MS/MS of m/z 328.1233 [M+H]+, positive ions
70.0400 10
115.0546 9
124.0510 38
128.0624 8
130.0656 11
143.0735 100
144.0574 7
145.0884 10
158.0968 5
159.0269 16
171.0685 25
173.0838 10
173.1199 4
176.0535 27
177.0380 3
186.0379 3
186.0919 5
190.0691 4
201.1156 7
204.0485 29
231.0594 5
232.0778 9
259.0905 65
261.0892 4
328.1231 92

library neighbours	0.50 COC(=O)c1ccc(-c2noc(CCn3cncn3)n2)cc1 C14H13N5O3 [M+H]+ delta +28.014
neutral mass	327.1154
candidate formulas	C16H17N5OS (+2.0 ppm), C13H15F2N5O3 (+5.3 ppm), C9H18FN5O7 (-9.2 ppm); 50 CHNOPSFCl formulas within 10 ppm
formula	C16H17N5OS
fragments	259.0905 C14H15N2OS+; 176.0535 C10H10NS+; 159.0269 C10H7S+; 124.0510 C5H6N3O+; 70.0400 C2H4N3+
smiles	c1cc2c(c3nc(NC(=O)CCn4cncn4)sc13)CCCC2
instrument	Bruker timsTOF Pro 2
collision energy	stepped 20/40/60 eV
ccs	172.7
